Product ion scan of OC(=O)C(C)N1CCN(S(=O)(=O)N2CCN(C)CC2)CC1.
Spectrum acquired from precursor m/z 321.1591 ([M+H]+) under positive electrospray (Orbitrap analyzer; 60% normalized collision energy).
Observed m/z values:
Product m/z | int | Annotation
99.0914 | 100 | C5H11N2+
56.0493 | 94 | C3H6N+
70.0648 | 44 | C4H8N+
97.0758 | 42 | C5H9N2+
163.0536 | 23 | C5H11N2O2S+
58.0649 | 20 | C3H8N+
72.0805 | 14 | C4H10N+
98.0836 | 12 | C5H10N2+
